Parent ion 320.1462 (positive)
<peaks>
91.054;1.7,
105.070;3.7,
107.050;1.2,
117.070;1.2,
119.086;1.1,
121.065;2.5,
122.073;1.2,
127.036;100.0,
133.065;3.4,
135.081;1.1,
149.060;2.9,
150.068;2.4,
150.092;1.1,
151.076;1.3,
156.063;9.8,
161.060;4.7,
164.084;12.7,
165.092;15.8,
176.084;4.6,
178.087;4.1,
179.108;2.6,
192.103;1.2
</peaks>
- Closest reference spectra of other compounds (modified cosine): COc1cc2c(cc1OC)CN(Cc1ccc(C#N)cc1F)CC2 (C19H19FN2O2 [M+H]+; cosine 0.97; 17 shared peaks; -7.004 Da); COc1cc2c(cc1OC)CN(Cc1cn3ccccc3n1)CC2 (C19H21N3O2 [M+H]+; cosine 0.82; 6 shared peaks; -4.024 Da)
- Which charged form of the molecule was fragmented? [M+H]+
- Give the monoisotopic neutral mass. 319.1384
- Suggest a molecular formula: C18H19F2NO2
- Rings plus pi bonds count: 9
- Deduced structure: COc1cc2c(cc1OC)CN(Cc1cc(F)cc(F)c1)CC2
- MS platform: Orbitrap ID-X
- Which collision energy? NCE 60
